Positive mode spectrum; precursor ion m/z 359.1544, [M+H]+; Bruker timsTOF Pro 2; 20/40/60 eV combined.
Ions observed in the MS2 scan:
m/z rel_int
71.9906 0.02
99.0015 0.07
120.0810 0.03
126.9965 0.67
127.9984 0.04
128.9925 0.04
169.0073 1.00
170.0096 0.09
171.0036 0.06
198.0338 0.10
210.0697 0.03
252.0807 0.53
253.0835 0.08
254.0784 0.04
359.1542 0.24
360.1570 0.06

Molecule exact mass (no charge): 358.1463. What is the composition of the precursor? C18H23N4O2S+. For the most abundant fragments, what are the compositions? 252.0807 C11H14N3O2S+, 169.0073 C6H5N2O2S+, 126.9965 C4H3N2OS+. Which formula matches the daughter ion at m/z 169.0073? C6H5N2O2S+. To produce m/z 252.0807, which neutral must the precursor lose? C7H9N. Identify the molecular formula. C18H22N4O2S. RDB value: 10. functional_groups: amide, aniline nitrogen, benzene ring, piperidine, thiazole. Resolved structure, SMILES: CC(=O)Nc1nc(C(=O)N2CCC(N(C)c3ccccc3)CC2)cs1.
